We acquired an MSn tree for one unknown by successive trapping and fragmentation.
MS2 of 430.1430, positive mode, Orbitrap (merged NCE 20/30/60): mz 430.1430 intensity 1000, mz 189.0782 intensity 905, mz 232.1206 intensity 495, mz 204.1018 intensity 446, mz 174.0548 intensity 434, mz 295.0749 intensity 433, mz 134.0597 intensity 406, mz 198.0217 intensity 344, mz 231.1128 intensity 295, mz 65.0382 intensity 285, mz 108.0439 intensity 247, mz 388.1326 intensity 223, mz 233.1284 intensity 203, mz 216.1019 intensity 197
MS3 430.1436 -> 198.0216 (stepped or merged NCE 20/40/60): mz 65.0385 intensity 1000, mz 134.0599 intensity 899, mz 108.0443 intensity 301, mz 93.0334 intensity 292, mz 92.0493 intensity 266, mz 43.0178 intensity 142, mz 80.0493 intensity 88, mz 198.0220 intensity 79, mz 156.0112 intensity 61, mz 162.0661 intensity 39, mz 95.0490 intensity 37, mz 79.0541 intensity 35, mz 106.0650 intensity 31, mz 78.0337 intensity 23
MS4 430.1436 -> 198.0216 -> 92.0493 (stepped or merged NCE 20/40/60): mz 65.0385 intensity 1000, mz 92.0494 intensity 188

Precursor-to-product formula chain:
C21H24N3O5S+ -(C13H16N2O2)-> C8H8NO3S+ -(C2H2O3S)-> C6H6N+
adduct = [M+H]+
formula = C21H23N3O5S
class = Benzene and substituted derivatives
smiles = COc1ccc2c(c1)C1(CCN(S(=O)(=O)c3ccc(NC(C)=O)cc3)C1)C(=O)N2C
name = N-[4-({5-METHOXY-1-METHYL-2-OXO-1,2-DIHYDROSPIRO[INDOLE-3,3'-PYRROLIDIN]-1'-YL}SULFONYL)PHENYL]ACETAMIDE
